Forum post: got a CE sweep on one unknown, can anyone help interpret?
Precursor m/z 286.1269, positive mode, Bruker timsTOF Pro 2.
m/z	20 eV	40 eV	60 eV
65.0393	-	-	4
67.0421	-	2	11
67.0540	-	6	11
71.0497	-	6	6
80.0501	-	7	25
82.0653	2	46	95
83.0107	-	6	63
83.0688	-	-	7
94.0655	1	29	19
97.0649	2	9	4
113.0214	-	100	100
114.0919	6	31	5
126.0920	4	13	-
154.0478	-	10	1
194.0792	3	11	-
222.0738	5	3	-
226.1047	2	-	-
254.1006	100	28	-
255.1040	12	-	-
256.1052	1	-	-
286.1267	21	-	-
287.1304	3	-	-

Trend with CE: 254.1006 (C10H15F3NO3+) dominant early, 113.0214 (C3H4F3O+) dominant late.
- How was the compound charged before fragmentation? [M+H]+
- What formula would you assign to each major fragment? 254.1006 C10H15F3NO3+; 194.0792 C8H11F3NO+; 126.0920 C7H12NO+; 114.0919 C6H12NO+; 113.0214 C3H4F3O+; 94.0655 C6H8N+; 83.0107 C2H2F3+; 82.0653 C5H8N+
- Best-fit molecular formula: C11H18F3NO4
- Top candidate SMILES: COCC1CC(OC)CN1C(=O)COCC(F)(F)F
